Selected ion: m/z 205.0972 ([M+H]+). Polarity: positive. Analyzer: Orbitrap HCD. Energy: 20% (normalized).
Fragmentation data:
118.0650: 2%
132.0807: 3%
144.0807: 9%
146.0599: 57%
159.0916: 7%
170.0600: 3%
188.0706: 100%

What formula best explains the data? C11H12N2O2. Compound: tryptophan. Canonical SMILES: NC(Cc1c[nH]c2ccccc12)C(=O)O.
